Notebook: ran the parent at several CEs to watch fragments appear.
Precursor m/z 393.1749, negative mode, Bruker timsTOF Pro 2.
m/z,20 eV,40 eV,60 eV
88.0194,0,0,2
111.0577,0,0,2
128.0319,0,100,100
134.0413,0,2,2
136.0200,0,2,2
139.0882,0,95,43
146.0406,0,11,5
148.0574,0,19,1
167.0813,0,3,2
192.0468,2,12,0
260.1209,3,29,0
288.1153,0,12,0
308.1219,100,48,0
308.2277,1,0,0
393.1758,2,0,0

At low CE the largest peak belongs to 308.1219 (C15H16F2N3O2-); by high CE, 128.0319 (C6H4F2N-) is largest.
adduct	[M-H]-
fragments	308.1219 C15H16F2N3O2-, 288.1153 C15H15FN3O2-, 260.1209 C14H15FN3O-, 146.0406 C9H5FN-, 139.0882 C7H11N2O-, 128.0319 C6H4F2N-
formula	C19H24F2N4O3
smiles	CC(C)NC(=O)N1CCCC1C(=O)NC1CCN(c2c(F)cccc2F)C1=O
